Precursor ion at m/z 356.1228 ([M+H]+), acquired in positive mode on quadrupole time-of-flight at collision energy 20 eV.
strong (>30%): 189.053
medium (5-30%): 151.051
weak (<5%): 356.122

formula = C16H16F3N3O3
smiles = COc1ccc(C(NC(=O)c2cc3n(n2)CCCO3)C(F)F)cc1F
name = N-[2,2-difluoro-1-(3-fluoro-4-methoxyphenyl)ethyl]-5H,6H,7H-pyrazolo[3,2-b][1,3]oxazine-2-carboxamide
